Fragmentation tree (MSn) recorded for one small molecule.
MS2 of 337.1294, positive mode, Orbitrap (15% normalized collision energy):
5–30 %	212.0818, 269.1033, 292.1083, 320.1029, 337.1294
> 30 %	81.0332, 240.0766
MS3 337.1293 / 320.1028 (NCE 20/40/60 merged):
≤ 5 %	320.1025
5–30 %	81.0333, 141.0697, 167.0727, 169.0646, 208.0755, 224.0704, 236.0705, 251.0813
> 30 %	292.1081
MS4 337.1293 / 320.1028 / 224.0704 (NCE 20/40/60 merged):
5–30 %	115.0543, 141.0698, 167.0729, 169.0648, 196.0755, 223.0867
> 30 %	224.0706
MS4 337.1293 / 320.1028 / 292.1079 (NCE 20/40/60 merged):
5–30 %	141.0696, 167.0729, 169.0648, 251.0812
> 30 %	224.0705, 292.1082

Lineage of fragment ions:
C18H17N4O3+, minus H3N gives C18H14N3O3+, minus CO gives C17H14N3O2+
How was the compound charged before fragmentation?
[M+H]+
Neutral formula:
C18H16N4O3
Write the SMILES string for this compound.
Cc1nnc(-c2cc3ccccc3n2CC(=O)NCc2ccco2)o1
